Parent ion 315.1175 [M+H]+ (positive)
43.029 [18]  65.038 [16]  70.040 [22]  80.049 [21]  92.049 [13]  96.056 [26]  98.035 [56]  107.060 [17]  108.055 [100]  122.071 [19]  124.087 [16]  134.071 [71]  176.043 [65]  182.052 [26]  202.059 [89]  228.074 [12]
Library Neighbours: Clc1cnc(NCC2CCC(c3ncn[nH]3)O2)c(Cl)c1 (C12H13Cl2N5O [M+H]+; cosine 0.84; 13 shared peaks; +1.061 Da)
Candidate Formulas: C12H13F3N6O (-0.2 ppm), C12H21F3N2S2 (+1.3 ppm), C12H21F2O5P (+2.4 ppm), C15H12F2N6 (+3.4 ppm); 25 CHNOPSFCl formulas within 5 ppm
Formula: C12H13F3N6O
Fragments: 202.059 C8H7F3N3+, 134.071 C7H8N3+, 108.055 C5H6N3+
Smiles: FC(F)(F)c1ccnc(NCC2CCC(c3ncn[nH]3)O2)n1
Instrument: Orbitrap ID-X
Collision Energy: NCE 60
